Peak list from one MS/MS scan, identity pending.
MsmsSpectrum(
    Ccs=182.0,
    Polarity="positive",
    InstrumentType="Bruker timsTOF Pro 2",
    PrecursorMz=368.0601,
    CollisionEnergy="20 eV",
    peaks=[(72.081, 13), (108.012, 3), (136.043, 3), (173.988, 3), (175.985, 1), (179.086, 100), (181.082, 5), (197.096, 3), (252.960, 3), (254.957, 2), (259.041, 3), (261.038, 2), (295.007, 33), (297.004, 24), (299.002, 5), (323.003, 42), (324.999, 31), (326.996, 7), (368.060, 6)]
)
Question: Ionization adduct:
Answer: [M+H]+
Question: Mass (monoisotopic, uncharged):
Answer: 367.0524
Question: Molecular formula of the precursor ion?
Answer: C13H20Cl2N3O3S+
Question: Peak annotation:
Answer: 323.003 C11H13Cl2N2O3S+, 295.007 C10H13Cl2N2O2S+, 179.086 C6H15N2O2S+, 136.043 C4H10NO2S+, 108.012 C2H6NO2S+, 72.081 C4H10N+
Question: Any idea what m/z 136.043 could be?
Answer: C4H10NO2S+
Question: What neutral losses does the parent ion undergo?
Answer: C2H7N (dimethylamine or ethylamine) to 323.003
Question: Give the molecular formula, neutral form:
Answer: C13H19Cl2N3O3S
Question: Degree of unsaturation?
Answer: 5
Question: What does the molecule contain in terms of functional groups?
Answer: amide, sulfonamide, benzene ring, aryl chloride
Question: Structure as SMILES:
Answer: CCCN(CC(=O)Nc1cc(Cl)ccc1Cl)S(=O)(=O)N(C)C
Question: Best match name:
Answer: N-(2,5-dichlorophenyl)-2-[(dimethylsulfamoyl)(propyl)amino]acetamide
